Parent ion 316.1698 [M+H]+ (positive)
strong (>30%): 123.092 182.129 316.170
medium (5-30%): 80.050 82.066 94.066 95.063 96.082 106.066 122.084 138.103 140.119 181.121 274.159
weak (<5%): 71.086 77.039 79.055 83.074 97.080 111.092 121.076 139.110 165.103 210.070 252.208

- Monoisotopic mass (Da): 315.1617
- Neutral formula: C14H25N3O3S
- Enter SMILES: CCC(C)CS(=O)(=O)N1CCCC(Cc2noc(C)n2)C1
- Instrument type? Bruker timsTOF Pro 2
- Which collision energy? stepped 20/40/60 eV
- Collision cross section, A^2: 171.1
